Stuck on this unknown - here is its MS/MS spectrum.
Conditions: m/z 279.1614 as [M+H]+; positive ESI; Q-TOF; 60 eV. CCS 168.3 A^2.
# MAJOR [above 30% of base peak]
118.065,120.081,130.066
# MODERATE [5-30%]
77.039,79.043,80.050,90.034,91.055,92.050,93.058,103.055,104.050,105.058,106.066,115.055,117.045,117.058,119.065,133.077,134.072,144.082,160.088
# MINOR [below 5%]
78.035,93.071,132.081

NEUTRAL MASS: 278.1531
FRAGMENTS: 130.066 C9H8N+; 120.081 C8H10N+; 118.065 C8H8N+; 117.058 C8H7N+; 104.050 C7H6N+
FORMULA: C17H18N4
RDBE: 11
SMILES: c1cnccc1C1CCCN(c2nc(C)ccc2C#N)C1
